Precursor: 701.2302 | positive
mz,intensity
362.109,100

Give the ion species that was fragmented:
[2M+Na]+
Elemental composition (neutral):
C16H16F3N3O2
DBE:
9
Instrument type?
Bruker timsTOF Pro 2
Energy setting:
stepped 20/40/60 eV
Collision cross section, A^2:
241.2
